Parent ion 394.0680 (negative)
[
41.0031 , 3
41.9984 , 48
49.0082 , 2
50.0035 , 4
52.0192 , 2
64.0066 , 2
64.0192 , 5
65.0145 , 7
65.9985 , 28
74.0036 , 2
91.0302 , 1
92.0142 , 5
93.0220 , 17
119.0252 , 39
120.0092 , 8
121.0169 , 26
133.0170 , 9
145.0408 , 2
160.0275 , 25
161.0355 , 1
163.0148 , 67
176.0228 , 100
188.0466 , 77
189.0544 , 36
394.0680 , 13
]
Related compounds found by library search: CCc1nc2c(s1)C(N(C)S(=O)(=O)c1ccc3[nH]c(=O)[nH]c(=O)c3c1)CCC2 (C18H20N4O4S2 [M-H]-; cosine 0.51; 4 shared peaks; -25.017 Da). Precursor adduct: [M-H]-. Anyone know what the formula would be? C17H15F2N3O4S. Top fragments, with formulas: 160.0275 C8H4N2O2-, 41.9984 CNO-. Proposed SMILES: CC(c1cc(F)ccc1F)N(C)S(=O)(=O)c1ccc2[nH]c(=O)[nH]c(=O)c2c1. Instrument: Orbitrap ID-X, MSn scans merged into one pseudo-MS2. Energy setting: NCE 20/40/45/60 merged.
